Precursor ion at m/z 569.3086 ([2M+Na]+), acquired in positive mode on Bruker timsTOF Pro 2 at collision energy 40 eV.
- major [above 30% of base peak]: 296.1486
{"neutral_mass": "273.1590", "formula": "C14H19N5O", "precursor_ion": "C28H38N10NaO2+", "fragments": "296.1486 C14H19N5NaO+"}
